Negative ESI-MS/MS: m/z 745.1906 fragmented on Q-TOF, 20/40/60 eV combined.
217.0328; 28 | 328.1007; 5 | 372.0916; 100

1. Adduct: [2M-H]-
2. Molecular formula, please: C19H19NO5S
3. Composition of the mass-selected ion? C38H37N2O10S2-
4. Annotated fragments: 372.0916 C19H18NO5S-; 328.1007 C18H18NO3S-; 217.0328 C12H9O2S-
5. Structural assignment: c1(-c2ccc(C(=O)N3CCC(C)(C(=O)O)C3)s2)ccc2c(c1)OCCO2
6. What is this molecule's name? 1-[5-(2,3-dihydro-1,4-benzodioxin-6-yl)thiophene-2-carbonyl]-3-methylpyrrolidine-3-carboxylic acid
